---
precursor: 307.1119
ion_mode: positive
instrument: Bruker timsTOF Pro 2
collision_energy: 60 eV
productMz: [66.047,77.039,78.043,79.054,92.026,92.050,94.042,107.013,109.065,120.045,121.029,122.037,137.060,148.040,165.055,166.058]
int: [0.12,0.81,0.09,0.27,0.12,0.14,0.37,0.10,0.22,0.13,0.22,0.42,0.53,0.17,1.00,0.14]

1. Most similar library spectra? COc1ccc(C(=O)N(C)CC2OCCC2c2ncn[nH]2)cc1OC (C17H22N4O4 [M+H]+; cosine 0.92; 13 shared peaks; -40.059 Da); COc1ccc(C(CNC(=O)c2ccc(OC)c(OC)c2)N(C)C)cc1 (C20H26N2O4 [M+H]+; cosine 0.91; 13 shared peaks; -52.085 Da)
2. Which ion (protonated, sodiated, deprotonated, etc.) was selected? [M+H]+
3. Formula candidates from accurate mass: C10H13F3N6O2 (-1.9 ppm), C15H18N2O3S (+2.6 ppm), C15H21ClF2S (+8.4 ppm), C10H16F2N6OS (-9.2 ppm); 53 CHNOPSFCl formulas within 10 ppm
4. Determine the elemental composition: C15H18N2O3S
5. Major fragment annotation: 137.060 C8H9O2+; 122.037 C7H6O2+; 77.039 C6H5+
6. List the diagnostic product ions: 77.039 = phenyl
7. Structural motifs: methoxy, thioether, benzene ring
8. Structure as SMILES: COc1ccc(-c2nnc(SC3CCCC3)o2)cc1OC
